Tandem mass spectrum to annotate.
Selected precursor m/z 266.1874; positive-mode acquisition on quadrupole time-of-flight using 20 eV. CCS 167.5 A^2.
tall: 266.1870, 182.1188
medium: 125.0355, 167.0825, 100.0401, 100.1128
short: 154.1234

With [M+H]+ as the ion type, we get M = 266.1874 - 1.0073 = 265.1801.
For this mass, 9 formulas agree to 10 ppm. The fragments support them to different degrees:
C7H23N9S +1.5 ppm, 4%
C14H23N3O2 +4.1 ppm, 100%
C9H24ClN7 +7.4 ppm, 4%
C9H21F2N7 -9.5 ppm, 4%
For C14H23N3O2, m/z 125.0355 corresponds to C5H5N2O2+; C7H23N9S offers no such fragment.
C14H23N3O2 explains the most fragment signal, so it is taken as the formula (+4.1 ppm, 5 rings plus double bonds).
Assigned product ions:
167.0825 C8H11N2O2+, loss of C6H13N
125.0355 C5H5N2O2+, loss of C9H19N
100.1128 C6H14N+, loss of C8H10N2O2
The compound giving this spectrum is 1-(3,3-dimethylpyrrolidin-1-yl)-3-[3-(propan-2-yl)-1,2,4-oxadiazol-5-yl]propan-1-one, C14H23N3O2, SMILES c1(CCC(=O)N2CCC(C)(C)C2)nc(C(C)C)no1.
